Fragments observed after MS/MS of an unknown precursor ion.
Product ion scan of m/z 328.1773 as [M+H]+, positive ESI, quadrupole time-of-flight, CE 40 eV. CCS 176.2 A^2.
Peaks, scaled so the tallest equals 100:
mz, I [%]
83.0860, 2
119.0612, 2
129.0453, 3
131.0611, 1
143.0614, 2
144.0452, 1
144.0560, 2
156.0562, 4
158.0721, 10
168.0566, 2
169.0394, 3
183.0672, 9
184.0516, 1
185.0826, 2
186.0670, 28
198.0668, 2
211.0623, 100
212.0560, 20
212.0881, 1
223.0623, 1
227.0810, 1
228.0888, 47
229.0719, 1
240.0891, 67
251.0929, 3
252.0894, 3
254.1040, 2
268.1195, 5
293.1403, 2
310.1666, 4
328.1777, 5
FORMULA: C17H21N5O2
SMILES: CC(C)C(CO)CNc1nc2c(cnn2-c2ccccc2)c(=O)[nH]1
